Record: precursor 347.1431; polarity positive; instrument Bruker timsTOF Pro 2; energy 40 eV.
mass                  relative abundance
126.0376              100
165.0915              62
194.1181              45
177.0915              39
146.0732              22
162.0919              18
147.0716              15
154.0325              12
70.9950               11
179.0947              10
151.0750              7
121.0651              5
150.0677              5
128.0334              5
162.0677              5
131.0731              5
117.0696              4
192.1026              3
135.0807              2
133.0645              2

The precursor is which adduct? [M+H]+
Which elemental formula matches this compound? C18H22N2O3S
What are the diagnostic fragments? 121.0651 = methoxybenzyl
Substructures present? amide, methoxy, benzene ring, thiazole
Structure, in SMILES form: CCc1nc(CC(=O)N2CCc3cc(OC)c(OC)cc3C2)cs1
